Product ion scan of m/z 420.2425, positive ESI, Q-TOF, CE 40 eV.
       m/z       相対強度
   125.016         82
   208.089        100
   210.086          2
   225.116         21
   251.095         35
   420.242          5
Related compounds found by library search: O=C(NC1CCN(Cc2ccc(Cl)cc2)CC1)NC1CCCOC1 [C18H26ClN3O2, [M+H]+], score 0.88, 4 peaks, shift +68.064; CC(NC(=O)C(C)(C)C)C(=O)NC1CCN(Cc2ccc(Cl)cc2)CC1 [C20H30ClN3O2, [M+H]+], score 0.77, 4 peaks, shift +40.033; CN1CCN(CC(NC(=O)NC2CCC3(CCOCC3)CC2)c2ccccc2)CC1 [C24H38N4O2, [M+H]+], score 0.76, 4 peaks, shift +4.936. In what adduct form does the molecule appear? [M+H]+. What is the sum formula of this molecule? C23H34ClN3O2. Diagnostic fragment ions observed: 125.016 = chlorobenzyl. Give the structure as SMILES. O=C(NC1CCN(Cc2ccc(Cl)cc2)CC1)NC1CCC2(CCOCC2)CC1.
